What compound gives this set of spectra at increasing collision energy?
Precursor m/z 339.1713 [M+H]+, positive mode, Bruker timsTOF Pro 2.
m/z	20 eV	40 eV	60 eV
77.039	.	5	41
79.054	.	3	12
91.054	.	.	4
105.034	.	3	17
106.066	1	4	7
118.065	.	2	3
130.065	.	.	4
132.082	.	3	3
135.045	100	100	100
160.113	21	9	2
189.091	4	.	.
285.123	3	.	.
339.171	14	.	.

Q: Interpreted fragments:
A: 160.113 C11H14N+; 135.045 C8H7O2+; 105.034 C7H5O+; 79.054 C6H7+; 77.039 C6H5+
Q: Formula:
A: C20H22N2O3
Q: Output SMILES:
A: c1c(CNC(=O)CN(CC2CC2)c2ccccc2)ccc2c1OCO2
